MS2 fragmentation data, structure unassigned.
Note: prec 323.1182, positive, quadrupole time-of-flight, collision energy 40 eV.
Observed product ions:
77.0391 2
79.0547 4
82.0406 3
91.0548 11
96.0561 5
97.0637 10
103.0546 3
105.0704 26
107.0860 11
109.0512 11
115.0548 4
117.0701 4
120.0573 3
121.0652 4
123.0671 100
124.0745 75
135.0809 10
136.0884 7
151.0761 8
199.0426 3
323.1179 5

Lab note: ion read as [M+H]+, so M = 323.1182 - 1.0073 = 322.1109 Da.
Mass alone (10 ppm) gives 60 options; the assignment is C14H18N4O3S, error +3.0 ppm, RDBE 8.
Given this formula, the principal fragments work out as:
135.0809 C9H11O+, loss of C5H8N4O2S
123.0671 C5H7N4+, loss of C9H12O3S
121.0652 C8H9O+, loss of C6H10N4O2S
117.0701 C9H9+, loss of C5H10N4O3S
109.0512 C4H5N4+, loss of C10H14O3S
107.0860 C8H11+, loss of C6H8N4O3S
105.0704 C8H9+, loss of C6H10N4O3S
96.0561 C4H6N3+, loss of C10H13NO3S
91.0548 C7H7+, loss of C7H12N4O3S
Hit: 4-(4-methoxy-2,3-dimethylbenzenesulfonyl)-4H,5H,6H,7H-[1,2,4]triazolo[1,5-a]pyrimidine, C14H18N4O3S, O=S(=O)(c1ccc(OC)c(C)c1C)N1CCCn2ncnc21
